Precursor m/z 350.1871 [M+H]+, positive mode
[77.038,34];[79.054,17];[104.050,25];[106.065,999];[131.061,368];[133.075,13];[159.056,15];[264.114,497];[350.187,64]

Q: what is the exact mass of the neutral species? 349.1790. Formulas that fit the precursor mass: C15H29Cl2N5 (-0.5 ppm), C21H23N3O2 (+2.3 ppm), C15H28ClN3O4 (+8.6 ppm); 39 CHNOPSFCl formulas within 10 ppm. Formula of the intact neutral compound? C21H23N3O2. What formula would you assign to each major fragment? 264.114 C16H14N3O+; 131.061 C8H7N2+; 106.065 C7H8N+; 77.038 C6H5+. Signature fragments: 77.038 = phenyl. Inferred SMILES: O=C(Cc1c[nH]c2ncccc12)Nc1ccc(COC2CCCC2)cc1. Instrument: Bruker timsTOF Pro 2. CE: stepped 20/40/60 eV. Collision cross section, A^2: 192.2.
